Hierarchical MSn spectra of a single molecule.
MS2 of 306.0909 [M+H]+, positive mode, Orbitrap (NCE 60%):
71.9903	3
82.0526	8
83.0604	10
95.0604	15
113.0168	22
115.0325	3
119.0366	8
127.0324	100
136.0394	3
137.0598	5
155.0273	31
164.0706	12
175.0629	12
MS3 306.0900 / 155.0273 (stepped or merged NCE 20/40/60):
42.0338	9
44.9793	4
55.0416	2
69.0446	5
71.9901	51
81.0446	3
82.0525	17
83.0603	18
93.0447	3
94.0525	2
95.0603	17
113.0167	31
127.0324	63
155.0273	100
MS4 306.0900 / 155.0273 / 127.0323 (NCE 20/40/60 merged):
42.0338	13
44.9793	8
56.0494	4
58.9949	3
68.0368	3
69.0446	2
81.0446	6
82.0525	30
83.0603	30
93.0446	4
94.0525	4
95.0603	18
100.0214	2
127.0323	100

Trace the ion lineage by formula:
C14H16N3O3S+, minus C8H9NO2 gives C6H7N2OS+, minus CO gives C5H7N2S+
{"formula": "C14H15N3O3S", "smiles": "Cn1ccnc1SCC(=O)Nc1ccc2c(c1)OCCO2"}
